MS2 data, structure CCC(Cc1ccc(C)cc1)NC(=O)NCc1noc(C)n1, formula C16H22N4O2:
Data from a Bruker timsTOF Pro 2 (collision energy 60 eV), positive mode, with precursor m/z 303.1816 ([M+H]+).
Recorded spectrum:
>30%: m/z 105.0705 [C8H9+]
5-30%: m/z 77.0396 [C6H5+] 79.0543 [C6H7+] 103.0540 [C8H7+]
<5%: m/z 77.0365
